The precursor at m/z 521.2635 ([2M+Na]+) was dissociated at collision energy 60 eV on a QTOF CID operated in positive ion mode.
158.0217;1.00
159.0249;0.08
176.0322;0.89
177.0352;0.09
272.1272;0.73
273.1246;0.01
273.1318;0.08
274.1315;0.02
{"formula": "C14H19NO3", "rdbe": "6", "smiles": "C1CCCCC1COC(=O)c1ccc(C)[nH]c1=O"}
